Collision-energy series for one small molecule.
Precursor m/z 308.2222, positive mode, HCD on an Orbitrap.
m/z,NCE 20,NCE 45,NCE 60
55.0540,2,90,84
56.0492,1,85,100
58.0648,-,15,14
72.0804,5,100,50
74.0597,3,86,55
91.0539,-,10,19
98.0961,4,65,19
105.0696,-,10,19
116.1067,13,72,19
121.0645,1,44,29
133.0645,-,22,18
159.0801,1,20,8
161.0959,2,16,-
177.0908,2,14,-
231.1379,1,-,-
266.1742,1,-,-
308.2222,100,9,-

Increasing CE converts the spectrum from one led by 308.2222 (C18H30NO3+) to one led by 56.0492 (C3H6N+).
- Which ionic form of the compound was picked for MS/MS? [M+H]+
- Formula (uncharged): C18H29NO3
- Class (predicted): Benzenoids > Phenols > Tyrosols and derivatives
- Deduced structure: CC(C)NCC(O)COc1ccc(CCOCC2CC2)cc1
- What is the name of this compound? Levobetaxolol
